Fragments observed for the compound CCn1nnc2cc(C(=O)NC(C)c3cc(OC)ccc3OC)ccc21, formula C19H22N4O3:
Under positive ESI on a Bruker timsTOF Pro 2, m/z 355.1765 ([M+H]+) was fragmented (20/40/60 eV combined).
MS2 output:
TALL (> 30 %): 165.092 [C10H13O2+] 150.068
MEDIUM (5–30 %): 135.045 [C8H7O2+] 105.071 [C8H9+] 174.067 [C9H8N3O+] 191.094 [C9H11N4O+] 355.177 [C19H23N4O3+]
SHORT (≤ 5 %): 103.055 [C8H7+] 118.030 135.081 [C9H11O+] 77.040 [C6H5+] 79.056 [C6H7+] 120.058 [C6H6N3+] 163.062 [C7H7N4O+]
Ion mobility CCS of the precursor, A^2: 267.0
